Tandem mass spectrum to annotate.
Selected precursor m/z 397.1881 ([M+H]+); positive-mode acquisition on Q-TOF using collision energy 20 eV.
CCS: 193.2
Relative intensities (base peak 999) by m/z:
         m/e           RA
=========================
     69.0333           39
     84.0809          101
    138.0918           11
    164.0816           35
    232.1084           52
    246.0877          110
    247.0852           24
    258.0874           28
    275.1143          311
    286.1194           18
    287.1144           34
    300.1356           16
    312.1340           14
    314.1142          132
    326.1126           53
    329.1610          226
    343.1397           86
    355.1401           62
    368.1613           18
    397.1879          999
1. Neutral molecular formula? C21H24N4O4
2. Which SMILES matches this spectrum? O=C(Nc1ccc(OCc2noc(C3CC3)n2)cc1)C1CC(=O)N(CC2CC2)C1
